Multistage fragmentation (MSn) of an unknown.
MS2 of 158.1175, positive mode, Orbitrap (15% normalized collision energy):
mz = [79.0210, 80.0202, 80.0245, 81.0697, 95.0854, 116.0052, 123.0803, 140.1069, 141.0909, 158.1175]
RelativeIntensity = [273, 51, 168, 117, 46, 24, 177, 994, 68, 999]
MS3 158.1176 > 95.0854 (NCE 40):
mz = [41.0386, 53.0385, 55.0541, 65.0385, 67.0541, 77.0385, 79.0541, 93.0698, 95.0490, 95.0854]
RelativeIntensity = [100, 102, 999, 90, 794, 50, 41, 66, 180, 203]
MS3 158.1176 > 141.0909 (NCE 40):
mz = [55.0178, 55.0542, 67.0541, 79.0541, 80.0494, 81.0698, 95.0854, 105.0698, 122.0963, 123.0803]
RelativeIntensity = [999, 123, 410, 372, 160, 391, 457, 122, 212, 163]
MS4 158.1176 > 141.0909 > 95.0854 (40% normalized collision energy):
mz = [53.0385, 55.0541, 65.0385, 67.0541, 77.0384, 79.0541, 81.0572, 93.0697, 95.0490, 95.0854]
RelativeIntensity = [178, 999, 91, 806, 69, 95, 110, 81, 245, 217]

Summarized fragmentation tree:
C8H16NO2+ -(CH5NO2)-> C7H11+
C8H16NO2+ -(H3N)-> C8H13O2+ -(CH2O2)-> C7H11+
Question: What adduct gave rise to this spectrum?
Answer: [M+H]+
Question: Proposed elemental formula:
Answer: C8H15NO2
Question: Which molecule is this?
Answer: Gababutin
Question: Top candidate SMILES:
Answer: NCC1(CC(=O)O)CCCC1
